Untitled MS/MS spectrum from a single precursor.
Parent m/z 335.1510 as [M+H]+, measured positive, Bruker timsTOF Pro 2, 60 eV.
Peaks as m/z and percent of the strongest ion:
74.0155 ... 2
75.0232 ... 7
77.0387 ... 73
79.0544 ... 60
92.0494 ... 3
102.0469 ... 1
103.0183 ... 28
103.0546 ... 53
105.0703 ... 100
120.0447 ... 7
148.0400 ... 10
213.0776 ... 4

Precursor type [M+H]+; M(neutral) = 335.1510 - 1.0073 = 334.1437 Da.
Accurate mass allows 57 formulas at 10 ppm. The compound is C19H18N4O2 (+2.2 ppm, 13 rings plus double bonds).
Top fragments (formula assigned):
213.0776 C11H9N4O+, loss of C8H10O
148.0400 C8H6NO2+, loss of C11H13N3
120.0447 C7H6NO+, loss of C12H13N3O
105.0703 C8H9+, loss of C11H10N4O2
103.0546 C8H7+, loss of C11H12N4O2
103.0183 C7H3O+, loss of C12H16N4O
79.0544 C6H7+, loss of C13H12N4O2
77.0387 C6H5+, loss of C13H14N4O2; phenyl
75.0232 C6H3+, loss of C13H16N4O2
Verdict: NC(=O)c1ccc(C(=O)Nc2ccnn2CCc2ccccc2)cc1 (formula C19H18N4O2).
